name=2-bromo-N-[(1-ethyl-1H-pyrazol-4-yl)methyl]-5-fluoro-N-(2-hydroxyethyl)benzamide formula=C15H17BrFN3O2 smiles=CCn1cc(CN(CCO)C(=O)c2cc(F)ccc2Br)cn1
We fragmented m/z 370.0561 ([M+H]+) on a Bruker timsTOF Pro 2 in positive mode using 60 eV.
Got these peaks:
81.045 100
94.021 6
109.077 35
112.032 3
172.940 45
200.934 43
200.946 22
